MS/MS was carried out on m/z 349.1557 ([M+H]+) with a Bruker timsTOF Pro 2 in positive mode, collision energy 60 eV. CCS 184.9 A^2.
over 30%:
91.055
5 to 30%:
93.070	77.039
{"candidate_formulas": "C15H25ClF4O2 (+1.4 ppm), C10H25FN4O6S (+1.6 ppm), C21H20N2O3 (+3.0 ppm), C11H21ClF4N6 (+9.2 ppm); 69 CHNOPSFCl formulas within 10 ppm", "formula": "C21H20N2O3", "fragments": "93.070 C7H9+, 91.055 C7H7+, 77.039 C6H5+", "diagnostic_ions": "91.055 = benzyl/tropylium, 77.039 = phenyl", "smiles": "O=C(NCc1ccccc1CO)c1cccn(Cc2ccccc2)c1=O"}
